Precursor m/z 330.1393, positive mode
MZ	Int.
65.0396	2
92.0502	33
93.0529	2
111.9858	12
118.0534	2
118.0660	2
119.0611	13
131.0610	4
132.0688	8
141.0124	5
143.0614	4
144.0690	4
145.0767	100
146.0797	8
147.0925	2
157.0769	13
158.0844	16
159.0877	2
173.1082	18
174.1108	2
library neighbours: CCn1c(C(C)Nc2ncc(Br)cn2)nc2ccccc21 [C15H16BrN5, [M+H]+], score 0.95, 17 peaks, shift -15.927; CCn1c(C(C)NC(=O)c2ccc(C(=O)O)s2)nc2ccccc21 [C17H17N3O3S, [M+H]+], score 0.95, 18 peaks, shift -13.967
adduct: [M+H]+
formula: C16H19N5OS
fragments: 173.1082 C11H13N2+; 158.0844 C10H10N2+; 157.0769 C10H9N2+; 145.0767 C9H9N2+; 141.0124 C5H5N2OS+; 132.0688 C8H8N2+; 119.0611 C7H7N2+; 111.9858 C4H2NOS+
smiles: CCn1c(C(C)NC(=O)c2csc(CN)n2)nc2ccccc21
instrument: Bruker timsTOF Pro 2
collision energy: 60 eV
ccs: 181.8
